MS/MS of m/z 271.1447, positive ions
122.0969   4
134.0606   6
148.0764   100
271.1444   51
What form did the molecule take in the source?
[M+H]+
Neutral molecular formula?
C16H18N2O2
What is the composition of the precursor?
C16H19N2O2+
Fragment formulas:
148.0764 C9H10NO+, 134.0606 C8H8NO+, 122.0969 C8H12N+
Structural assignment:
COc1ccc(NC(=O)c2ccc(N(C)C)cc2)cc1
Instrument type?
Bruker timsTOF Pro 2
Energy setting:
20 eV
CCS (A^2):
165.1
